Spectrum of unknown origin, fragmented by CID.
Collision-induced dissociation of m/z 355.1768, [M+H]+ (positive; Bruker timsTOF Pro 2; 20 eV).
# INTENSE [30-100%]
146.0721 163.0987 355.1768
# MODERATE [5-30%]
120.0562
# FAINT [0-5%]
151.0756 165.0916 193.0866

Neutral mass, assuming [M+H]+: 355.1768 - 1.0073 = 354.1695 Da.
Taking C19H22N4O3 from the 54 candidates at 10 ppm (+0.9 ppm error, RDBE 11).
Assign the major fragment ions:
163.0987 C8H11N4+, loss of C11H12O3
146.0721 C8H8N3+, loss of C11H15NO3
120.0562 C6H6N3+, loss of C13H17NO3
Fragment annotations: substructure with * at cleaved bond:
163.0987 *NC(C)c1nnc2ccccn12
146.0721 *C(C)c1nnc2ccccn12
120.0562 *c1nnc2ccccn12
Spectrum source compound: COc1cccc(CCC(=O)NC(C)c2nnc3ccccn23)c1OC, C19H22N4O3.
